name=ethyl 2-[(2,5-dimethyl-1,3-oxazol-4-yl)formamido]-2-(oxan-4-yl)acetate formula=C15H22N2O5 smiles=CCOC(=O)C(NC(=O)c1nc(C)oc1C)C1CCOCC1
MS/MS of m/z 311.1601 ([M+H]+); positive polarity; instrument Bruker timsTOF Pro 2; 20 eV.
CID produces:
[97.065, 12] C6H9O+,[124.040, 9] C6H6NO2+,[141.066, 11] C6H9N2O2+,[207.113, 10] C11H15N2O2+,[219.113, 4] C12H15N2O2+,[237.124, 100] C12H17N2O3+,[265.119, 5] C13H17N2O4+,[311.160, 5] C15H23N2O5+
Ion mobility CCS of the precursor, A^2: 172.9
